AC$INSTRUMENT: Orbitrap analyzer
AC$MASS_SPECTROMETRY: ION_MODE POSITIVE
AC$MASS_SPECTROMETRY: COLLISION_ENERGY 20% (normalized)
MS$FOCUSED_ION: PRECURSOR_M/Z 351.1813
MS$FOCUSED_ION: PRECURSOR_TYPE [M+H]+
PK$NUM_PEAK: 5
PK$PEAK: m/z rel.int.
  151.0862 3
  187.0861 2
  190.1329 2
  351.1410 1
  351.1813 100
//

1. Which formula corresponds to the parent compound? C20H22N4O2
